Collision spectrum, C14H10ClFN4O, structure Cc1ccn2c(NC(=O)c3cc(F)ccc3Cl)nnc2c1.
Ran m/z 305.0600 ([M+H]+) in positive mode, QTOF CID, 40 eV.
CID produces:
(305.0609, 2.5) (156.9858, 100.0) (149.0825, 3.0) (148.0751, 2.3) (128.9908, 14.2)
